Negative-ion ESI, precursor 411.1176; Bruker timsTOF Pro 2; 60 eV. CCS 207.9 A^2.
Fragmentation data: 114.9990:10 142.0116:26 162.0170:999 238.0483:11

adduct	[M+HCOO]-
formula	C18H17F3N2O3
smiles	O=C(NC1CCOCC1)c1ccc(Oc2ccc(C(F)(F)F)cn2)cc1
